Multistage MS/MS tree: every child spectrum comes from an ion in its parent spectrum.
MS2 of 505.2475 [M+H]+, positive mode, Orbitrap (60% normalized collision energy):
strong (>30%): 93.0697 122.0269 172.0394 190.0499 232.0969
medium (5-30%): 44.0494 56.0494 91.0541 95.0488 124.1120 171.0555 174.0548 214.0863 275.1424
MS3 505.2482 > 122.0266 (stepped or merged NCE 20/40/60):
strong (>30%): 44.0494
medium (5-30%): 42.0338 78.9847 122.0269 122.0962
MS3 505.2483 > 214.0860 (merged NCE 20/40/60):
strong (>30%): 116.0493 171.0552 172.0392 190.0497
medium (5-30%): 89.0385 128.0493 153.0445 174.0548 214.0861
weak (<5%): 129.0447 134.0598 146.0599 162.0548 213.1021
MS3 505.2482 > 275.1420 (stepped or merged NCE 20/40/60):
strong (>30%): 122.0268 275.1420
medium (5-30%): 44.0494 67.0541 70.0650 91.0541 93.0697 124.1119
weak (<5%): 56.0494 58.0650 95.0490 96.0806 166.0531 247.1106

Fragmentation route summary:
C25H37N4O5S+ -(C22H29N3O3)-> C3H8NO2S+
C25H37N4O5S+ -(C12H25N3O3S)-> C13H12NO2+
C25H37N4O5S+ -(C13H14N2O2)-> C12H23N2O3S+
1. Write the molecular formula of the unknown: C25H36N4O5S
2. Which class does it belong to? Organoheterocyclic compounds > Quinolines and derivatives
3. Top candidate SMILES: CC(C)n1c(=O)c(C(=O)NC2CC3CCC(C2)N3CC(O)CN(C)S(C)(=O)=O)cc2ccccc21
4. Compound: Velusetrag
